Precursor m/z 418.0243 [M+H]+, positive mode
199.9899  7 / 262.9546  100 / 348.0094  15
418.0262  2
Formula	C16H11ClF3N3O3S
Smiles	O=C(c1sc2cc(C(F)(F)F)ccc2c1Cl)N1CCOCC1c1ncon1
Name	4-[3-chloro-6-(trifluoromethyl)-1-benzothiophene-2-carbonyl]-3-(1,2,4-oxadiazol-3-yl)morpholine
Instrument	Bruker timsTOF Pro 2
Collision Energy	stepped 20/40/60 eV
Ccs	267.1
